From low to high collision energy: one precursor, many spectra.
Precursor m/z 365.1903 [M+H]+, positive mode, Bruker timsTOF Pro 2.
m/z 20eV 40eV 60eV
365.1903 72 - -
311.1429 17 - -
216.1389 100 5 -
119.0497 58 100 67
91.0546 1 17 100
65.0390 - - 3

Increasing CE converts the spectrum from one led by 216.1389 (C14H18NO+) to one led by 91.0546 (C7H7+).
fragments	311.1429 C15H23N2O3S+, 216.1389 C14H18NO+, 119.0497 C8H7O+, 91.0546 C7H7+
formula	C19H28N2O3S
smiles	Cc1cccc(C(=O)N2CCCC(N(C3CCC3)S(C)(=O)=O)CC2)c1
